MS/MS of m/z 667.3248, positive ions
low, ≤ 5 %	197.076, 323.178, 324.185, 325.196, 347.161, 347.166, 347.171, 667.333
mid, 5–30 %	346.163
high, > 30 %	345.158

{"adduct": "[2M+Na]+", "neutral_mass": "322.1681", "formula": "C20H22N2O2", "precursor_ion": "C40H44N4NaO4+", "instrument": "Bruker timsTOF Pro 2", "collision_energy": "stepped 20/40/60 eV", "ccs": "264.9"}
